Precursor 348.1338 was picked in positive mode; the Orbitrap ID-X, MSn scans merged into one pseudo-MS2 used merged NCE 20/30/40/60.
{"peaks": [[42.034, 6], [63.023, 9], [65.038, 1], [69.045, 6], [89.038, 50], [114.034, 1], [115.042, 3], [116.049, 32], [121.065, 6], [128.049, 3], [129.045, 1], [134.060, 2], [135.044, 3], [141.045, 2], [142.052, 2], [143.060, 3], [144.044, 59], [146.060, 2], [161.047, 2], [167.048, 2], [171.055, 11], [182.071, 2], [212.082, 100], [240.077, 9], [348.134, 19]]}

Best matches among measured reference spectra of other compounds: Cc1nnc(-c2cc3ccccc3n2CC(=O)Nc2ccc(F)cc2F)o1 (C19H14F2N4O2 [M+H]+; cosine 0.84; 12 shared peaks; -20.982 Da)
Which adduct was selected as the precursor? [M+H]+
Exact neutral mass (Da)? 347.1270
What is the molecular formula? C20H17N3O3
Write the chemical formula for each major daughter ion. 240.077 C13H10N3O2+; 212.082 C12H10N3O+; 128.049 C9H6N+; 121.065 C8H9O+; 116.049 C8H6N+; 89.038 C7H5+; 63.023 C5H3+
Tentative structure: COc1ccc(C(=O)Cn2c(-c3nnc(C)o3)cc3ccccc32)cc1
